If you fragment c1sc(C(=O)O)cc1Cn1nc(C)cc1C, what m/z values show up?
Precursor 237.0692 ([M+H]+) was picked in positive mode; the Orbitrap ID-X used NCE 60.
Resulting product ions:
44.979 (103), 53.038 (201), 68.979 (49), 85.010 (24, C4H5S+), 94.995 (62, C5H3S+), 97.010 (678, C5H5S+), 113.005 (32, C5H5OS+), 122.990 (142, C6H3OS+), 141.000 (999, C6H5O2S+)
